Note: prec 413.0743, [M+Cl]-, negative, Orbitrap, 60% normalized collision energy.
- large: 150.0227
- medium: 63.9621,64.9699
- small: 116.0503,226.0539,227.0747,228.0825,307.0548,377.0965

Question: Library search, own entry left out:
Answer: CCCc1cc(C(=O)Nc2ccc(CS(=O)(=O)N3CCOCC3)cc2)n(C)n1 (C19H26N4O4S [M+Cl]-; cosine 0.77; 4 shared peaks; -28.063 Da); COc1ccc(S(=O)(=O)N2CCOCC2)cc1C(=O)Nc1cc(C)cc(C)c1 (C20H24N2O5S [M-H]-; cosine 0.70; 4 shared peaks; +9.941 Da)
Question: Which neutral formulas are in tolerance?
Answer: C18H19FN2O4S (-0.2 ppm), C11H19N6O7P (-1.0 ppm), C13H22F3O7P (-1.7 ppm), C11H19FN8O2S2 (-2.0 ppm); 80 CHNOPSFCl formulas within 5 ppm
Question: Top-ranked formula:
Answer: C18H19FN2O4S
Question: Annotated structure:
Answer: Cc1cc(NC(=O)c2cccc(S(=O)(=O)NC3CCOC3)c2)ccc1F
